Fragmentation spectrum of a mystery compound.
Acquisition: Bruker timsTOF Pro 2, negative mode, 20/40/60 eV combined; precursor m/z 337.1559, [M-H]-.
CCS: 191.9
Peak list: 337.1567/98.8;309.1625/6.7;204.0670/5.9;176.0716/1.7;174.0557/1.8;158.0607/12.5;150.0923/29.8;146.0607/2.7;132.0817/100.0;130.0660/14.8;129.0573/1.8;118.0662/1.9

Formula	C20H22N2O3
Smiles	O=C(Nc1ccc2c(c1)CCC2)C(=O)N(CCO)Cc1ccccc1
